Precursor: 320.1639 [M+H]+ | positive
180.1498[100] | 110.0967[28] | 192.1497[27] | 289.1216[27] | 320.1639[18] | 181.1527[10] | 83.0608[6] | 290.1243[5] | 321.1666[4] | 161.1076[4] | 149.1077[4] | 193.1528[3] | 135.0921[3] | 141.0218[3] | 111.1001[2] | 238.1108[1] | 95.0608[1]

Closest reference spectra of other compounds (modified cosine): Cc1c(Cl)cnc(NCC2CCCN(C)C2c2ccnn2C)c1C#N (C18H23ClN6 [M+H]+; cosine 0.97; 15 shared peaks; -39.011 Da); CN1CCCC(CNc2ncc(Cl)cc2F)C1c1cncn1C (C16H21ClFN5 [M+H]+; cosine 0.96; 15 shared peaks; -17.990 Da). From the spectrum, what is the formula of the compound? C16H22ClN5. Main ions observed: 289.1216 C15H18ClN4+, 192.1497 C11H18N3+, 180.1498 C10H18N3+, 161.1076 C10H13N2+, 149.1077 C9H13N2+, 135.0921 C8H11N2+, 110.0967 C7H12N+, 83.0608 C4H7N2+. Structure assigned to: 5-chloro-N-{[(2R,3S)-1-methyl-2-(1-methyl-1H-imidazol-5-yl)piperidin-3-yl]methyl}pyridin-2-amine. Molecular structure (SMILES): CN1CCCC(CNc2ccc(Cl)cn2)C1c1cncn1C. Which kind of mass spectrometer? Bruker timsTOF Pro 2. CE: 20 eV. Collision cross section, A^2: 176.0.
